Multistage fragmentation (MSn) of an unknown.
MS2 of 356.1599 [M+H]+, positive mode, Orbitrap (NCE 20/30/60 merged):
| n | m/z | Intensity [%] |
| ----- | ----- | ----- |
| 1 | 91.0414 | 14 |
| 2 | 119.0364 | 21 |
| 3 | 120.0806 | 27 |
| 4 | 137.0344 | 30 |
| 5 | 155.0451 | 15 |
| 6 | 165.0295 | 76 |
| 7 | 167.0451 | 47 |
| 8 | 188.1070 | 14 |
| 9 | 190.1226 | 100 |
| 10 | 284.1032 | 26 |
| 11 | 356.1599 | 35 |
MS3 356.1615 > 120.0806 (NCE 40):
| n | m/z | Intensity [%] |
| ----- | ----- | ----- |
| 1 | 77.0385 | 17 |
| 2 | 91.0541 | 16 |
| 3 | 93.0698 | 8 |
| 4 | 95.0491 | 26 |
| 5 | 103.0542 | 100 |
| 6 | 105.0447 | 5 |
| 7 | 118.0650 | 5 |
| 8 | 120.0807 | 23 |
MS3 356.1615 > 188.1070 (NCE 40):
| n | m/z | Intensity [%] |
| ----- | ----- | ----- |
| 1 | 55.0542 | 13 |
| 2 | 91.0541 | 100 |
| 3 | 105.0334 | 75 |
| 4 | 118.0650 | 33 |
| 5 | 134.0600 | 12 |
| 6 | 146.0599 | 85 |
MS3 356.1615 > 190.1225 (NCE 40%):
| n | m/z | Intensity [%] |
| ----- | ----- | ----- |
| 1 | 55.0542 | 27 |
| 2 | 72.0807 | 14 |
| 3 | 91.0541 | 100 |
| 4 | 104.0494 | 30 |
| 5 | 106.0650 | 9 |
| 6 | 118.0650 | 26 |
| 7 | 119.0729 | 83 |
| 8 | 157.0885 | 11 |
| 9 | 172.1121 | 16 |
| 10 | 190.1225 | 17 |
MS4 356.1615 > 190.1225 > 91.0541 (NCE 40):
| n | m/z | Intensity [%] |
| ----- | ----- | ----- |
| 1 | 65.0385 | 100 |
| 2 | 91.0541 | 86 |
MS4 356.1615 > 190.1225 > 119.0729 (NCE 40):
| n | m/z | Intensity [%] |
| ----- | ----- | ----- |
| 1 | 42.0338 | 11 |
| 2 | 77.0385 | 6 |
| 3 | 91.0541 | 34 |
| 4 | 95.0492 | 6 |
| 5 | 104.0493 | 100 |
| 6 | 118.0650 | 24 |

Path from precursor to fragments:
C19H22N3O4+ -(C11H12N2O4)-> C8H10N+
C19H22N3O4+ -(C7H8N2O3)-> C12H14NO+
C19H22N3O4+ -(C7H6N2O3)-> C12H16NO+ -(C5H9NO)-> C7H7+
C19H22N3O4+ -(C7H6N2O3)-> C12H16NO+ -(C4H7O)-> C8H9N+
formula	C19H21N3O4
smiles	Cc1ncc([N+](=O)[O-])cc1C(=O)N1CC(c2ccccc2)OCC1(C)C
